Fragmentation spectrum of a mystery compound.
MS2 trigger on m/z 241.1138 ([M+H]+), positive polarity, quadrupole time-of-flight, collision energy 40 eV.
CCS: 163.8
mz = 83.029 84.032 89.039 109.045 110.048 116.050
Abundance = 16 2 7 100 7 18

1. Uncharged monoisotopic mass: 240.1063
2. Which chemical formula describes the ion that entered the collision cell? C15H14FN2+
3. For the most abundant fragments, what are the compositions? 116.050 C8H6N+; 109.045 C7H6F+; 89.039 C7H5+
4. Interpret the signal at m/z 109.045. C7H6F+
5. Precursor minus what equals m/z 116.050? C7H8FN
6. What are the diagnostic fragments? 109.045 = fluorobenzyl
7. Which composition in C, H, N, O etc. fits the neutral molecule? C15H13FN2
8. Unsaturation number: 10
9. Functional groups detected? secondary amine; nitrile; benzene ring; aryl fluoride
10. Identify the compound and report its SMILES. N#Cc1ccc(CNCc2cccc(F)c2)cc1
